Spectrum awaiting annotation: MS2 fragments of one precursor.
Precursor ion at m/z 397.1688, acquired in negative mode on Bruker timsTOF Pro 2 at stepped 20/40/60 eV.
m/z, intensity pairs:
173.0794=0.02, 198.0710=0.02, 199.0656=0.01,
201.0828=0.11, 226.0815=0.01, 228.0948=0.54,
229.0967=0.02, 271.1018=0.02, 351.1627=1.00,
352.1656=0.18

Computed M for [M+HCOO]-: 397.1688 - 44.9982 = 352.1706
Accurate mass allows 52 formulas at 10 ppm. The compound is C20H21FN4O (+1.9 ppm, 12 rings plus double bonds).
Here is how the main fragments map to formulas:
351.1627 C20H20FN4O-, loss of formic acid from the adduct (CH2O2)
228.0948 C13H11FN3-, loss of C8H11NO3
201.0828 C12H10FN2-, loss of C9H12N2O3
Pretty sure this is N-(cyclohex-3-en-1-yl)-3-(4-fluorophenyl)-5H,6H,7H,8H-pyrido[4,3-c]pyridazine-6-carboxamide, C20H21FN4O, SMILES c1(-c2ccc(F)cc2)cc2c(nn1)CCN(C(=O)NC1CC=CCC1)C2.
